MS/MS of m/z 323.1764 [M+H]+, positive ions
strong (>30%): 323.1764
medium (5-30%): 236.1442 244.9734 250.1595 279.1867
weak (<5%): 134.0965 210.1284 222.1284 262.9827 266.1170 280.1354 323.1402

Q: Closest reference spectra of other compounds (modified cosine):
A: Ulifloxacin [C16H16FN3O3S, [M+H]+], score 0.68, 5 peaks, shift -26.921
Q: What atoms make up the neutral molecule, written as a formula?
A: C20H22N2O2
Q: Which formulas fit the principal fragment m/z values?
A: 279.1867 C19H23N2+; 250.1595 C18H20N+; 236.1442 C17H18N+; 222.1284 C16H16N+; 210.1284 C15H16N+
Q: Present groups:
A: carboxylic acid; tertiary amine; benzene ring; indole; piperidine
Q: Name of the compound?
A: Apovincaminic acid
Q: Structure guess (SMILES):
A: CCC12C=C(C(=O)O)n3c4c(c5ccccc53)CCN(CCC1)C42
Q: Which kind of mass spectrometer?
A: Orbitrap ID-X
Q: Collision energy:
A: NCE 20%
